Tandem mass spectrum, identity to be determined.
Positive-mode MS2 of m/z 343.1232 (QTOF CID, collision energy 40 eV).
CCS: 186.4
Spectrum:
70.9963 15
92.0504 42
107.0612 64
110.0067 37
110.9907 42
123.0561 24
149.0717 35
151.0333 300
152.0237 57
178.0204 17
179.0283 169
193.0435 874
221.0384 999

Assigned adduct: [M+H]+. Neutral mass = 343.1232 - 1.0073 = 342.1159 Da.
How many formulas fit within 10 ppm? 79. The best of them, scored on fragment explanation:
C15H23N2O3PS -2.3 ppm, 100%
C17H18N4O2S +2.6 ppm, 100%
C14H16F2N4O4 +5.7 ppm, 100%
Fragments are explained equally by C17H18N4O2S and C14H16F2N4O4; identified formula C17H18N4O2S (+2.6 ppm, RDBE 11).
Subformula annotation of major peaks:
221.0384 C10H9N2O2S+, loss of C7H10N2
193.0435 C9H9N2OS+, loss of C8H10N2O
179.0283 C8H7N2OS+, loss of C9H12N2O
151.0333 C7H7N2S+, loss of C10H12N2O2
149.0717 C8H9N2O+, loss of C9H10N2OS
110.9907 C5H3OS+, loss of C12H16N4O
110.0067 C5H4NS+, loss of C12H15N3O2
107.0612 C6H7N2+, loss of C11H12N2O2S
92.0504 C6H6N+, loss of C11H13N3O2S
Interpreted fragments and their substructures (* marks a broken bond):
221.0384 *C(=O)c1sc(-c2c(C)noc2C)nc1C
193.0435 *c1sc(-c2c(C)noc2C)nc1C
149.0717 *C(=O)N(C)Cc1ccccn1
107.0612 *N(*)Cc1ccccn1
Pretty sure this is Cc1nc(-c2c(C)noc2C)sc1C(=O)N(C)Cc1ccccn1 - formula checks out as C17H18N4O2S.
